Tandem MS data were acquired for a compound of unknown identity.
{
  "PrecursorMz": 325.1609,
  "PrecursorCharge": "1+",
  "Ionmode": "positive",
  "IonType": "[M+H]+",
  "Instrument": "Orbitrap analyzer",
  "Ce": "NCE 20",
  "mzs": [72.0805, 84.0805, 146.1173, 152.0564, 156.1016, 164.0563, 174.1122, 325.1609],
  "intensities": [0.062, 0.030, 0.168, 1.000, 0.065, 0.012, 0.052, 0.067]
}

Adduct [M+H]+ -> M = 325.1609 - 1.0073 = 324.1536 Da
Entry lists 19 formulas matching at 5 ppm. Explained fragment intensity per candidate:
C13H28N2O3S2 -1.6 ppm, 100%
C12H23F2N4O2P +2.9 ppm, 96%
C13H20N6O4 -3.0 ppm, 100%
Equal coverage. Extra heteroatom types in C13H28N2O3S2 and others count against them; C13H20N6O4 stands (-3.0 ppm, RDBE 7).
Annotated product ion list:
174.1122 C8H16NO3+, loss of C5H5N5O
156.1016 C8H14NO2+, loss of C5H7N5O2
152.0564 C5H6N5O+, loss of C8H15NO3; protonated guanine
146.1173 C7H16NO2+, loss of C6H5N5O2
84.0805 C5H10N+, loss of C8H11N5O4
72.0805 C4H10N+, loss of C9H11N5O4; valine immonium
Identity: Valacyclovir, C13H20N6O4, structure CC(C)C(N)C(=O)OCCOCn1cnc2c(=O)nc(N)[nH]c21.
